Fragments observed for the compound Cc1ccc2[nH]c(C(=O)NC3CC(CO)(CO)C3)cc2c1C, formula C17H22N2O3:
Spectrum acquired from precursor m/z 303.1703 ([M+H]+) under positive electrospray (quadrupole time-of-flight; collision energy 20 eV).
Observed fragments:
W (<5%): m/z 132.102 [C6H14NO2+], 285.159 [C17H21N2O2+]
M (5-30%): m/z 79.054 [C6H7+], 96.081 [C6H10N+], 97.065 [C6H9O+], 114.092 [C6H12NO+], 146.097 [C10H12N+], 189.102 [C11H13N2O+], 190.087, 303.170 [C17H23N2O3+]
S (>30%): m/z 172.076 [C11H10NO+]
